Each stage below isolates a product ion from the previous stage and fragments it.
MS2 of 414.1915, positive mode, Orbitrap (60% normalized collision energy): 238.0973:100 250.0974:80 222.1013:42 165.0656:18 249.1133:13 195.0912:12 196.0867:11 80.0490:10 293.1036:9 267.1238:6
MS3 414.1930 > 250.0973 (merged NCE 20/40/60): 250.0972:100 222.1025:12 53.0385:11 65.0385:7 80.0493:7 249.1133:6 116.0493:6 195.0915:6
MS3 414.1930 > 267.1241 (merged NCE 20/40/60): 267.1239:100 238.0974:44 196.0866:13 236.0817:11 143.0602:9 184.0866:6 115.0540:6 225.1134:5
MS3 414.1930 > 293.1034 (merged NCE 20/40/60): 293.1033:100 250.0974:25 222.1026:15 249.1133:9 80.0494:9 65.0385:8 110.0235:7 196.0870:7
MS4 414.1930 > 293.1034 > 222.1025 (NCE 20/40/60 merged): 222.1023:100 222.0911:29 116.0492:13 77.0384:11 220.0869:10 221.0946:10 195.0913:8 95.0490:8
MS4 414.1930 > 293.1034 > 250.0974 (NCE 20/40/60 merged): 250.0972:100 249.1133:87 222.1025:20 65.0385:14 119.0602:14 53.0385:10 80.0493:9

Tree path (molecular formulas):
C24H24N5O2+ -(C9H12N2O)-> C15H12N3O+
C24H24N5O2+ -(C9H9NO)-> C15H15N4O+
C24H24N5O2+ -(C8H11N)-> C16H13N4O2+ -(C2HNO2)-> C14H12N3+
C24H24N5O2+ -(C8H11N)-> C16H13N4O2+ -(CHNO)-> C15H12N3O+
ADDUCT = [M+H]+
FORMULA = C24H23N5O2
SMILES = CCc1cccc(NC(=O)N2CCc3nc4cc(-c5ccccc5)[nH]n4c(=O)c3C2)c1
